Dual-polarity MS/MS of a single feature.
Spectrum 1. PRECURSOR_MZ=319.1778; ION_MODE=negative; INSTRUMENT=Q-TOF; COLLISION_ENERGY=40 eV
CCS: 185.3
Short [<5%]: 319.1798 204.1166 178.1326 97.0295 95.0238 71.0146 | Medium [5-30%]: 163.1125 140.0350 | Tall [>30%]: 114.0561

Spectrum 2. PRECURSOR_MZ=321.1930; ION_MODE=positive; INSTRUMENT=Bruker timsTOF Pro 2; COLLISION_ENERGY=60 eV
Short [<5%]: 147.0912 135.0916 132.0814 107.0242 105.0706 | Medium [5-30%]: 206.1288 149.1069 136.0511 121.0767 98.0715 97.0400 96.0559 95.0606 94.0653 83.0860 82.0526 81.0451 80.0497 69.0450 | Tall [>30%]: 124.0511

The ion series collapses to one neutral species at 320.1851 from 319.1778 as [M-H]-; 320.1857 from 321.1930 as [M+H]+.
formula: C16H24N4O3
fragments: from the [M-H]- precursor, 140.0350 C6H6NO3-, 114.0561 C5H8NO2-
smiles: Cn1cc(NC(=O)NC2CC(C(=O)O)C2)c(C2CCCCC2)n1
